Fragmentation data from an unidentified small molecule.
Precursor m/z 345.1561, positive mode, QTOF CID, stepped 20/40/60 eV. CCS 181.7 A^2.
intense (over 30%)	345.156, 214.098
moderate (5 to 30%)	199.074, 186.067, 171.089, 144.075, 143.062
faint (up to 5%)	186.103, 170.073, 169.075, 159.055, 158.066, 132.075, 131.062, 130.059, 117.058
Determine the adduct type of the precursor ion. [M+H]+. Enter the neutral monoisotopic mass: 344.1485. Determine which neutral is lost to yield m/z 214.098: C5H9NO3. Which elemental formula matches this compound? C17H20N4O4. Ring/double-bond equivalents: 10. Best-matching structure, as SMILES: c1ccccc1-n1ncc(NC(=O)N2CCOC(C(=O)O)C2)c1CC.
